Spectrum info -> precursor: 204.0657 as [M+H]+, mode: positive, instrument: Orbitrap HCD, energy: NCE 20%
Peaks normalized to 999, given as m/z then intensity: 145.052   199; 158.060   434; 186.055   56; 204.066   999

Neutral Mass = 203.0582
Precursor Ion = C11H10NO3+
Fragments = 186.055 C11H8NO2+, 158.060 C10H8NO+, 145.052 C9H7NO+
Neutral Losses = H2O (water) to 186.055, CH2O2 (formic acid (or H2O + CO)) to 158.060
Formula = C11H9NO3
Rdbe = 8
Groups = carboxylic acid; benzene ring; pyridine
Smiles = O=C(O)COc1cccc2cccnc12
